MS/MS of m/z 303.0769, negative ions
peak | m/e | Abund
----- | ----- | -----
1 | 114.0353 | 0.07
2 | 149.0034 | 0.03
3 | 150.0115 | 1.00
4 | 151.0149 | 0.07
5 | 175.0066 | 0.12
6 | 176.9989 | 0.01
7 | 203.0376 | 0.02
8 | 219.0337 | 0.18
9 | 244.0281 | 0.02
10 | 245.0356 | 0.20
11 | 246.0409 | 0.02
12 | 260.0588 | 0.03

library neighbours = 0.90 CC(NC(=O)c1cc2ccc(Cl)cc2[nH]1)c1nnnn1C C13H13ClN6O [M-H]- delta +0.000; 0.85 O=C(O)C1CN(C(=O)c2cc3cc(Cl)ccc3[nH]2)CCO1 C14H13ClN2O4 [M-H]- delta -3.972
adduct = [M-H]-
formula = C13H13ClN6O
fragments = 245.0356 C10H6ClN6-, 219.0337 C11H8ClN2O-, 175.0066 C9H4ClN2-, 150.0115 C8H5ClN-, 149.0034 C8H4ClN-, 114.0353 C8H4N-
rdbe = 10
smiles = c1cc2[nH]c(C(=O)NC(C)c3nnnn3C)cc2cc1Cl
instrument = Bruker timsTOF Pro 2
collision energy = 40 eV
ccs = 170.6
